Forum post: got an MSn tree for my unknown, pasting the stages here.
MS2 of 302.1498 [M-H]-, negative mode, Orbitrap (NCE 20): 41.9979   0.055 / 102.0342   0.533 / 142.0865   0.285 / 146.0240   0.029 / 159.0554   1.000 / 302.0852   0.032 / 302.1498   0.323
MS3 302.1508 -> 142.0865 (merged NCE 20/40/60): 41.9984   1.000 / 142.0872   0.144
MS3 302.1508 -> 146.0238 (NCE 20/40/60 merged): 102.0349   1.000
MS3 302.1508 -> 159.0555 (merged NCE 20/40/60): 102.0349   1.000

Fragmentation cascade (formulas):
C16H20N3O3- -(C9H8N2O)-> C7H12NO2-
C16H20N3O3- -(C7H13NO2)-> C9H7N2O-
FORMULA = C16H21N3O3
SMILES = CCC(C)C(CO)NC(=O)c1nn(C)c(=O)c2ccccc12
